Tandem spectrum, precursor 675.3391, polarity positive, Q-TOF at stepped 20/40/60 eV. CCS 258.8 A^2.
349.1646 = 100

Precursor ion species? [2M+Na]+. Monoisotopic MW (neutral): 326.1743. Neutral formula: C18H22N4O2. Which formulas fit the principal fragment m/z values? 349.1646 C18H22N4NaO2+.
